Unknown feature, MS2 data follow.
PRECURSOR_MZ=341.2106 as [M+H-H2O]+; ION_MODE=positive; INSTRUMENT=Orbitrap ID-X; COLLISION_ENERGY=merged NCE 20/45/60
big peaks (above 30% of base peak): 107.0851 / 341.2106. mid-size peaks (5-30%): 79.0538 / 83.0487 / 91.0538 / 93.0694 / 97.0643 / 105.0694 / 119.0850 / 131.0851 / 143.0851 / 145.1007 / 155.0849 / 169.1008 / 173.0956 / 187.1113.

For [M+H-H2O]+ the neutral molecule weighs 341.2106 + 17.0033 = 358.2139.
Within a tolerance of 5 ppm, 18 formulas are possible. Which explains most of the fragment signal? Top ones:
C16H31N4O3P +1.4 ppm, 91%
C22H30O4 -1.5 ppm, 100%
C15H27FN6O3 +2.9 ppm, 91%
C15H30N6O2S -3.4 ppm, 91%
C19H31FO5 -4.6 ppm, 73%
Formula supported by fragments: C22H30O4, -1.5 ppm, RDBE 8.
So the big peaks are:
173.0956 C12H13O+, loss of C10H16O2
143.0851 C11H11+, loss of C11H18O3
107.0851 C8H11+, loss of C14H18O3
105.0694 C8H9+, loss of C14H20O3
97.0643 C6H9O+, loss of C16H20O2
91.0538 C7H7+, loss of C15H22O3
79.0538 C6H7+, loss of C16H22O3
The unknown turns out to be Canrenoic acid; its formula is C22H30O4 and its SMILES is CC12CCC(=O)C=C1C=CC1C2CCC2(C)C1CCC2(O)CCC(=O)O.
